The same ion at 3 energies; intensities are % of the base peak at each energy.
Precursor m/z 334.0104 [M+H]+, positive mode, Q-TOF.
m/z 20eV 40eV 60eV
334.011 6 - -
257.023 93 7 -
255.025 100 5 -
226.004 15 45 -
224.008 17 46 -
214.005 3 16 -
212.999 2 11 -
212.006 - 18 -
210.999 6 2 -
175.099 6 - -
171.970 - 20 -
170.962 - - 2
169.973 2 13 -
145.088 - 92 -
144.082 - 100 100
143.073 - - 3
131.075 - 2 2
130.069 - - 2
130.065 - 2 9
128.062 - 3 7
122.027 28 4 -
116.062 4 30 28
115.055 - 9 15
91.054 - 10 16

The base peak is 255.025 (C11H14BrNO+) when the collision energy is low and 144.082 (C10H10N+) when it is high.
FRAGMENTS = 255.025 C11H14BrNO+; 224.008 C10H11BrN+; 212.006 C9H11BrN+; 169.973 C7H7Br+; 144.082 C10H10N+; 122.027 C3H8NO2S+; 116.062 C9H8+; 115.055 C9H7+
FORMULA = C12H16BrNO3S
SMILES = c1cc(C2OCCN(S(C)(=O)=O)C2C)ccc1Br
NAME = 2-(4-bromophenyl)-4-methanesulfonyl-3-methylmorpholine
